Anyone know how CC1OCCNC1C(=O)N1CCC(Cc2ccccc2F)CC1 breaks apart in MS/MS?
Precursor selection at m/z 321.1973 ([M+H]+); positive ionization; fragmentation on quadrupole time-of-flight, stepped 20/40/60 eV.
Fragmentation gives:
72.0814:3 = C4H10N+|80.0502:2|82.0658:10 = C5H8N+|100.0762:100 = C5H10NO+|109.0452:8 = C7H6F+|194.1347:89 = C12H17FN+|222.1296:2 = C13H17FNO+|321.1982:34 = C18H26FN2O2+
CCS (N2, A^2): 178.9
